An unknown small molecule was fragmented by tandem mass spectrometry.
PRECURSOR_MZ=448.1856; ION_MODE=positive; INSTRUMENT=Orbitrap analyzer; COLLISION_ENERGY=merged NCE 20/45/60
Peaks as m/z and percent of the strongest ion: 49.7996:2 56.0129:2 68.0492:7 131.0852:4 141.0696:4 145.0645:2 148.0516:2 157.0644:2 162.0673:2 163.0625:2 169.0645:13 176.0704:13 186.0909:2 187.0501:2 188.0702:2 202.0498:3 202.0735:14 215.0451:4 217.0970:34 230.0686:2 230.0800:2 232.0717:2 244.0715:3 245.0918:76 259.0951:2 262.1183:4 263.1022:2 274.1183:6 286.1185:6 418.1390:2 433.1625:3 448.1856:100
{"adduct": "[M+H]+", "neutral_mass": "447.1794", "precursor_ion": "C25H26N3O5+", "fragments": "245.0918 C13H13N2O3+, 217.0970 C12H13N2O2+, 202.0735 C11H10N2O2+, 176.0704 C10H10NO2+, 169.0645 C12H9O+", "formula": "C25H25N3O5", "rdbe": "15", "groups": "lactone, amide, methoxy, benzene ring, piperidine, pyrazole", "smiles": "COc1ccc(OC)c(-c2cc(C(=O)N3CCC4(CC3)OC(=O)c3ccccc34)n(C)n2)c1"}
